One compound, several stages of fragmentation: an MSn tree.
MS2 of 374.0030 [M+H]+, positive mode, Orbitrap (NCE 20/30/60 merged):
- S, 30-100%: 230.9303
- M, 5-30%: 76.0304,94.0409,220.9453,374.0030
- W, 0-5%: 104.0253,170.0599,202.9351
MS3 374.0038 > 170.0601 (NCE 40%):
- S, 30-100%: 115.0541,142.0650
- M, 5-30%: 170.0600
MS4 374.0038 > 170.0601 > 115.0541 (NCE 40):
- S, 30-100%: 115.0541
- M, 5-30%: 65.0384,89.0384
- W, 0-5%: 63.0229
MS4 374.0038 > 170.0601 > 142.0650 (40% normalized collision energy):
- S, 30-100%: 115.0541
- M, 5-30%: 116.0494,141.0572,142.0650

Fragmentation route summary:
C17H13INO+ -(C6H5I)-> C11H8NO+ -(C2HNO)-> C9H7+
C17H13INO+ -(C6H5I)-> C11H8NO+ -(CO)-> C10H8N+
Provide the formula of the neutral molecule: C17H12INO
Propose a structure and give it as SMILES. O=C(c1ccc(I)cc1)c1c[nH]cc1-c1ccccc1
Which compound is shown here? (4-iodophenyl)(4-phenyl-1H-pyrrol-3-yl)methanone
